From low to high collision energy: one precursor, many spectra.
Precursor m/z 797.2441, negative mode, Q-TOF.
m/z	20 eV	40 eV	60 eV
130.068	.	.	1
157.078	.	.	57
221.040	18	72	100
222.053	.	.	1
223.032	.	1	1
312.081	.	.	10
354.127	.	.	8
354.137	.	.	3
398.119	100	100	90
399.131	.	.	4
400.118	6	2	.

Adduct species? [2M-H]-. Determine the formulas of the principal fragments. 312.081 C16H14N3O2S-, 157.078 C10H9N2-. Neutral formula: C20H21N3O4S. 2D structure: Cc1ccc(-n2cc(S(=O)(=O)Nc3ccc(C(C)(C)C(=O)O)cc3)cn2)cc1.
